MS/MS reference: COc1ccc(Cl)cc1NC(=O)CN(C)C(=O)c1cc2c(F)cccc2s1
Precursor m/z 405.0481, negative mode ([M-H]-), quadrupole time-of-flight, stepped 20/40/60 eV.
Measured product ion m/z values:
INTENSE, >30%: 151.0027 [C8H4FS-],167.9864,222.0399 [C11H9FNOS-],253.0391 [C11H10ClN2O3-],405.0486 [C19H15ClFN2O3S-]. MODERATE, 5-30%: 140.9989,165.0181,238.0149.
